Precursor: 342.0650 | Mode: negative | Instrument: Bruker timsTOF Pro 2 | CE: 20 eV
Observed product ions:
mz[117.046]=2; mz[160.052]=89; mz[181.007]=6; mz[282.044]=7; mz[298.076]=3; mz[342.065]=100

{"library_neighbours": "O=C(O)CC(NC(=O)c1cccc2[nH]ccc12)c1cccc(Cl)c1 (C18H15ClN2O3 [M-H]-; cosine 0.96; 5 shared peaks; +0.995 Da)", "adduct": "[M-H]-", "formula": "C17H14ClN3O3", "neutral_losses": "C2H4O2 (acetic acid) to 282.044", "smiles": "O=C(O)CC(NC(=O)c1ccc2[nH]ncc2c1)c1cccc(Cl)c1"}
